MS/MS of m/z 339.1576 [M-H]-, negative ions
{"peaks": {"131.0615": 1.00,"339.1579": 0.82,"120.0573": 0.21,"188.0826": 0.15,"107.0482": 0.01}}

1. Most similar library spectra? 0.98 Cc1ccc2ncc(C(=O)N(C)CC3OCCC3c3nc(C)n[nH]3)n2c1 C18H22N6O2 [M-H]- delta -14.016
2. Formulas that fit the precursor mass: C17H20N6O2 (+0.3 ppm), C15H30FO3PS (+3.4 ppm), C10H25FN8S2 (+6.2 ppm); 46 CHNOPSFCl formulas within 10 ppm
3. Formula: C17H20N6O2
4. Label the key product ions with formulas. 188.0826 C10H10N3O-, 131.0615 C8H7N2-, 120.0573 C6H6N3-
5. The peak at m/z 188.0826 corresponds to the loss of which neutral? C7H9N3O
6. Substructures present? amide, pyridine, imidazole
7. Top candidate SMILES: c1cc(C)cn2c(C(=O)N(C)CC3OCCC3c3ncn[nH]3)cnc12
8. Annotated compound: N,6-dimethyl-N-{[(2S,3S)-3-(1H-1,2,4-triazol-5-yl)oxolan-2-yl]methyl}imidazo[1,2-a]pyridine-3-carboxamide
9. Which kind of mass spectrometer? Bruker timsTOF Pro 2
10. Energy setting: 20/40/60 eV combined
11. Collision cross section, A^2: 176.9
